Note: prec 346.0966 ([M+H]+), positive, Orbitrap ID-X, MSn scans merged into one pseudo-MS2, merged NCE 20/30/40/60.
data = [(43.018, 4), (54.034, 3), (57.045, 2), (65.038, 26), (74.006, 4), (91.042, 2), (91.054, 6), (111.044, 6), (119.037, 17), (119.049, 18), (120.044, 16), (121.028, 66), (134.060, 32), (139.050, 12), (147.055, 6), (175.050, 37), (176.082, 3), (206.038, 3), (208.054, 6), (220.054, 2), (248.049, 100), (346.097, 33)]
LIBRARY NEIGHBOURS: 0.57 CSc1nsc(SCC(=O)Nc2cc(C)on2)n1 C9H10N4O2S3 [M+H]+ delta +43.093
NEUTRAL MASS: 345.0896
FORMULA: C15H15N5O3S
FRAGMENTS: 248.049 C11H10N3O2S+; 208.054 C9H10N3OS+; 139.050 C6H7N2O2+; 65.038 C5H5+; 43.018 C2H3O+
SMILES: Cc1cc(NC(=O)CSc2nnc(-c3ccc(O)cc3)n2C)no1
